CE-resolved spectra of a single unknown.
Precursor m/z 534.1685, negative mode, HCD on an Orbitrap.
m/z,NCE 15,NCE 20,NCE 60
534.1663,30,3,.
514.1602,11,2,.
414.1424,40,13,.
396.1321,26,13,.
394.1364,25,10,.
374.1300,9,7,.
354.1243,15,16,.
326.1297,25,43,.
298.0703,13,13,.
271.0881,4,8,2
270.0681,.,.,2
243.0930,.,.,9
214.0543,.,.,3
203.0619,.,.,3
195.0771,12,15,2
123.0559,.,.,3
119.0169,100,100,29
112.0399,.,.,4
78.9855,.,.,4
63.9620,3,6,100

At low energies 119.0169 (C4H7O2S-) dominates the spectrum; 63.9620 (O2S-) does so at high energies.
Name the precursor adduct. [M-H]-. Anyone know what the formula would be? C23H29F4N3O5S. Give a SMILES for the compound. CCC(NC(=O)C(CS(=O)(=O)CC1CC1)NC(c1ccc(F)cc1)C(F)(F)F)C(=O)C(=O)NC1CC1.
